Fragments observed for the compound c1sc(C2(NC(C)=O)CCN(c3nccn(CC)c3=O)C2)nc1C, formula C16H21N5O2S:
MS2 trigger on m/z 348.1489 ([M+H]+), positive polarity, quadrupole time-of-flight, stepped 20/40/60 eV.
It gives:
over 30%	289.1122	348.1495
5 to 30%	100.0218	150.0377	162.0669	165.0487	190.0983	261.0812	291.1099
CCS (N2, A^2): 177.5
